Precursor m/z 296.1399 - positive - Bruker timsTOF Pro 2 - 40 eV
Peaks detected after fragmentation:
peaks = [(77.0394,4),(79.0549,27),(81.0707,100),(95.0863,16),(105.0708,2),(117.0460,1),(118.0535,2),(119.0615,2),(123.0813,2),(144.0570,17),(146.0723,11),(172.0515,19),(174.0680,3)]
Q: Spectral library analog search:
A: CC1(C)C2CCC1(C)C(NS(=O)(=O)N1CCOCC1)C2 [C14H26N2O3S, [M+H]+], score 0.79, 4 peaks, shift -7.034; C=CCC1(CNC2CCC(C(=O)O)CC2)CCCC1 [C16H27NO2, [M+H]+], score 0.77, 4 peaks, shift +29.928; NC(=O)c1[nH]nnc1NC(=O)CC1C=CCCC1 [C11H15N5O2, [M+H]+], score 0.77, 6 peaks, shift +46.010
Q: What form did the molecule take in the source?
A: [M+H]+
Q: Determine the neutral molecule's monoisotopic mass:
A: 295.1321
Q: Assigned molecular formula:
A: C17H17N3O2
Q: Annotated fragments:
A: 174.0680 C9H8N3O+, 172.0515 C9H6N3O+, 146.0723 C8H8N3+, 144.0570 C8H6N3+, 95.0863 C7H11+, 81.0707 C6H9+, 79.0549 C6H7+, 77.0394 C6H5+
Q: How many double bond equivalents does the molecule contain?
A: 11
Q: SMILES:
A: N#Cc1ccc2c(c1)N(C(=O)CC1CCC3CC13)CC(=O)N2
Q: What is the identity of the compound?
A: 4-(2-{bicyclo[3.1.0]hexan-2-yl}acetyl)-2-oxo-1,2,3,4-tetrahydroquinoxaline-6-carbonitrile
